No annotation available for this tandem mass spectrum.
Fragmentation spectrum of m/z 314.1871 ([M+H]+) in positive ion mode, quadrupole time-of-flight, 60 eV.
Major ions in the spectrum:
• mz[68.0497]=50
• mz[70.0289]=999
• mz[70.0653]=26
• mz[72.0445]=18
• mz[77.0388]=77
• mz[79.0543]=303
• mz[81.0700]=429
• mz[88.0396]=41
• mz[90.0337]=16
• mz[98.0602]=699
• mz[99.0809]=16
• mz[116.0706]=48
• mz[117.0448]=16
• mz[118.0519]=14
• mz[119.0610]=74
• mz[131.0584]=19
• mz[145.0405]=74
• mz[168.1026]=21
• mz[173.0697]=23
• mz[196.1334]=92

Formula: C18H23N3O2
Smiles: O=C(CCn1cnc2ccccc21)N1CCOC2CCCCC21
